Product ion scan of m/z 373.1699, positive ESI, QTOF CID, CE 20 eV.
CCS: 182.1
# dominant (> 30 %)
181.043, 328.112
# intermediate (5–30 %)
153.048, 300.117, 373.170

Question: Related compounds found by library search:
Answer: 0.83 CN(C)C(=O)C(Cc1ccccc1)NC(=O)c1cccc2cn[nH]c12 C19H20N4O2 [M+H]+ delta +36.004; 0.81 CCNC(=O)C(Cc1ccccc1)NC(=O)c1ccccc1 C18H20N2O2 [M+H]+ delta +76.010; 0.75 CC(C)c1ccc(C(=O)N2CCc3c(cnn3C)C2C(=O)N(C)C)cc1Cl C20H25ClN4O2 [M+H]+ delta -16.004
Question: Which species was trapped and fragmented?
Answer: [M+H]+
Question: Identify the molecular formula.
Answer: C19H24N4O2S
Question: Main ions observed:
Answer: 328.112 C17H18N3O2S+, 300.117 C16H18N3OS+, 181.043 C8H9N2OS+, 153.048 C7H9N2S+
Question: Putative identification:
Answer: N,N-dimethyl-3-phenyl-2-{[1-(1,3-thiazol-2-yl)pyrrolidin-2-yl]formamido}propanamide
Question: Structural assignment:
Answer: CN(C)C(=O)C(Cc1ccccc1)NC(=O)C1CCCN1c1nccs1
